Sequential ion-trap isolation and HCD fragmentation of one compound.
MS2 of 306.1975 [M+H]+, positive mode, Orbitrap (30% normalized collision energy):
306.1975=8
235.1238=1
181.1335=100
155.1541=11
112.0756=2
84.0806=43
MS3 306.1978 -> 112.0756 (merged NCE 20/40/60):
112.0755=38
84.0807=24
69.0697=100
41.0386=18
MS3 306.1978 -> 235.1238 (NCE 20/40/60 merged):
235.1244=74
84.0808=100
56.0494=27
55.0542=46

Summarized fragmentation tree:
C17H25FN3O+ -(C11H15FN2)-> C6H10NO+
C17H25FN3O+ -(C4H9N)-> C13H16FN2O+
FORMULA: C17H24FN3O
SMILES: Fc1cccc(NC(=O)N2CCC(CN3CCCC3)C2)c1C
